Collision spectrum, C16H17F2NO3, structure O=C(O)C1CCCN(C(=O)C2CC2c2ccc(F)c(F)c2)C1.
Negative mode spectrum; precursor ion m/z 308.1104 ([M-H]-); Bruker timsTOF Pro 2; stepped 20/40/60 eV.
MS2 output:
M/Z, Rel. Int., ion
113.020, 4, C6H3F2-
113.039, 3, C9H5-
151.035, 8, C9H5F2-
153.052, 34, C9H7F2-
196.058, 3, C10H8F2NO-
264.120, 81, C15H16F2NO-
308.110, 100, C16H16F2NO3-
CCS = 179.2
